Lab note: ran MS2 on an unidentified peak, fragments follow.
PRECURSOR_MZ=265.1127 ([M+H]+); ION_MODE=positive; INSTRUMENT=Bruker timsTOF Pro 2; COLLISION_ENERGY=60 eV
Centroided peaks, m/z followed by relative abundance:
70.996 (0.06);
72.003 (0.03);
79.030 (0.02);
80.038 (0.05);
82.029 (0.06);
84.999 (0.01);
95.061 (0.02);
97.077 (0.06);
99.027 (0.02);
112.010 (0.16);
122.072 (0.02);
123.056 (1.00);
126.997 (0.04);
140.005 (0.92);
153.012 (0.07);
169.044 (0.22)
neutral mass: 264.1045
precursor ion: C12H17N4OS+
fragments: 169.044 C7H9N2OS+; 140.005 C5H4N2OS+; 123.056 C6H7N2O+
formula: C12H16N4OS
rdbe: 7
groups: amide; pyrazole; thiazole
smiles: CCCc1csc(NC(=O)c2cc(C)nn2C)n1
